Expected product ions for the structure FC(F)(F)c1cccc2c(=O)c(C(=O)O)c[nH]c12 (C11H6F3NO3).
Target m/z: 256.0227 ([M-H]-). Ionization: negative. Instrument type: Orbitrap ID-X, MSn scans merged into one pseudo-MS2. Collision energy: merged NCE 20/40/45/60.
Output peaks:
50.003 2
73.008 5
97.008 10
124.019 16
142.030 2
144.025 6
152.014 4
172.020 52
192.026 36
212.032 100
256.022 86
